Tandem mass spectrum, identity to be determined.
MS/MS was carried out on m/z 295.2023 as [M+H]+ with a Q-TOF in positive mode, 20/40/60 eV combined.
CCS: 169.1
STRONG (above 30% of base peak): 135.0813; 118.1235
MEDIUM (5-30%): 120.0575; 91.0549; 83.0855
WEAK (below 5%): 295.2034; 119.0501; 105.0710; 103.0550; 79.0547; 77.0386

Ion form [M+H]+; neutral M computed as 295.2023 - 1.0073 = 294.1950.
Mass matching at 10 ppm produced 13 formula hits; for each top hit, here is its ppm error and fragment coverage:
C9H26N8OS 0.0 ppm, 32%
C13H27FN2O4 -1.6 ppm, 32%
C16H26N2O3 +2.3 ppm, 100%
C11H27ClN6O +5.2 ppm, 32%
C9H23FN8O2 +7.6 ppm, 35%
Looks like C16H26N2O3 is the answer: fragments fit, +2.3 ppm, RDBE 5.
Explained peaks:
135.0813 C9H11O+, loss of C7H16N2O2
120.0575 C8H8O+, loss of C8H19N2O2
119.0501 C8H7O+, loss of C8H20N2O2
118.1235 C6H16NO+, loss of C10H11NO2
91.0549 C7H7+, loss of C9H20N2O3; benzyl/tropylium
83.0855 C6H11+, loss of C10H16N2O3
All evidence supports C16H26N2O3 with the connectivity COc1ccc(CNC(=O)NC(CO)CC(C)C)cc1C.
